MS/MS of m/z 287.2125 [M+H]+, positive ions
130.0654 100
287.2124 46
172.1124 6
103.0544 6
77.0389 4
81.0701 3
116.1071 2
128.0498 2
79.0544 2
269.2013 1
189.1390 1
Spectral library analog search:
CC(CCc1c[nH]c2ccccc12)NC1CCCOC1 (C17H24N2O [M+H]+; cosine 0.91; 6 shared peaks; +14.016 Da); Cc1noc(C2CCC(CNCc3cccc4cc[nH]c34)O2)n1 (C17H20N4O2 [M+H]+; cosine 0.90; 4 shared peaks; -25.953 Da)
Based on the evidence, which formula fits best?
C18H26N2O
Indicative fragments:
130.0654 = indolylmethyl (quinolinium), 77.0389 = phenyl
Proposed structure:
CC(CCc1c[nH]c2ccccc12)NC1CCCC(O)C1
MS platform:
Bruker timsTOF Pro 2
Energy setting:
20/40/60 eV combined
Collision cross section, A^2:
166.4
